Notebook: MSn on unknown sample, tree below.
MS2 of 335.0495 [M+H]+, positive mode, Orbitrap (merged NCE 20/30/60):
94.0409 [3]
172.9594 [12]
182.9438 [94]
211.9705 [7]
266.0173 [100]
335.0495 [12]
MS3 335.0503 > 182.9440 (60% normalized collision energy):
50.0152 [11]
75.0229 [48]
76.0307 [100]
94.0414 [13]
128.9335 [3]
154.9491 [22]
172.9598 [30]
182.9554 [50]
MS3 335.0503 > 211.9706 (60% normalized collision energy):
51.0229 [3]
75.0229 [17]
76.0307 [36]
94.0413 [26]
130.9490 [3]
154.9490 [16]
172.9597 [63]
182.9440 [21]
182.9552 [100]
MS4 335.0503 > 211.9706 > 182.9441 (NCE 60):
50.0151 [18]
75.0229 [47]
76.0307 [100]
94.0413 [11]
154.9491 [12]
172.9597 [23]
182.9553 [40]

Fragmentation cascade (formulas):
C14H16BrN4O+ -(C7H12N4)-> C7H4BrO+
C14H16BrN4O+ -(C6H9N3)-> C8H7BrNO+ -(CH3N)-> C7H4BrO+
Question: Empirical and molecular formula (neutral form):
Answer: C14H15BrN4O
Question: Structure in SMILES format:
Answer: O=C(c1cccc(Br)c1)N1CCC(n2ccnn2)CC1
